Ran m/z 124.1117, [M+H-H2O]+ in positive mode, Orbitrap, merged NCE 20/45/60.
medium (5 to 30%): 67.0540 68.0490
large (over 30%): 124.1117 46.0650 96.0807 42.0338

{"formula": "C8H15NO", "neutral_losses": "C2H4 (ethylene) to 96.0807", "rdbe": "2", "class": "Alkaloids and derivatives / Tropane alkaloids", "groups": "alcohol, tertiary amine, piperidine, pyrrolidine", "smiles": "C1C(O)CC2CCC1N2C", "name": "Tropine", "reported_from": "Duboisia myoporoides, Datura inoxia, among others"}
